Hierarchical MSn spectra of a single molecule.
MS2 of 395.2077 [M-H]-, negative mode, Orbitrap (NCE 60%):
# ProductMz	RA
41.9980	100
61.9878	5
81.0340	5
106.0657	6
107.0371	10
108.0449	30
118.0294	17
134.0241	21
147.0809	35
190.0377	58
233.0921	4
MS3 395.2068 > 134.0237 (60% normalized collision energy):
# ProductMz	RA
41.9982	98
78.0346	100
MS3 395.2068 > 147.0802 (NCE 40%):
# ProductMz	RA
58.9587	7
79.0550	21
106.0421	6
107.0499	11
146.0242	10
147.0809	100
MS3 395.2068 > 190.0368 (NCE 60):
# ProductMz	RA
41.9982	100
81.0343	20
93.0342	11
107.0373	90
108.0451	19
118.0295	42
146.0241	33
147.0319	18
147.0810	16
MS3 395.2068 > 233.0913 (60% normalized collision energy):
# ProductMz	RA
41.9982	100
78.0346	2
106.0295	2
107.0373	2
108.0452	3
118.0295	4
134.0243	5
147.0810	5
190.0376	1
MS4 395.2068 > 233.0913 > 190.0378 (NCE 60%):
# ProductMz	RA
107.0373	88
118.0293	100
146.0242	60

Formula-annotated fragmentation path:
C22H27N4O3- -(C14H18NO3)-> C8H9N3-
C22H27N4O3- -(C10H14N2)-> C12H13N2O3- -(C3H7)-> C9H6N2O3-
{"formula": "C22H28N4O3", "smiles": "CC(C)C(NC(=O)N1CCN(c2ccccc2)CC1)C(=O)Nc1ccc(O)cc1"}
